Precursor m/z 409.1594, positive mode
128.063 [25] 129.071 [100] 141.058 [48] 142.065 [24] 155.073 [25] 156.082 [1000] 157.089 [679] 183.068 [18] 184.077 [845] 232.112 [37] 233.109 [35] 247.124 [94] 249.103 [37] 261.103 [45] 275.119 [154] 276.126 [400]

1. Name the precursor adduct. [M+H]+
2. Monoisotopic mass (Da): 408.1508
3. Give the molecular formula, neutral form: C23H24N2O3S
4. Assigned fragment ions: 276.126 C18H16N2O+, 275.119 C18H15N2O+, 184.077 C12H10NO+, 157.089 C11H11N+, 156.082 C11H10N+
5. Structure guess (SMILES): Cc1ccc2cc(C(=O)Nc3cccc(S(=O)(=O)C4CCCC4)c3)c(C)nc2c1
6. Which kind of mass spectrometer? Bruker timsTOF Pro 2
7. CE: 60 eV
8. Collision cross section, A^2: 193.1
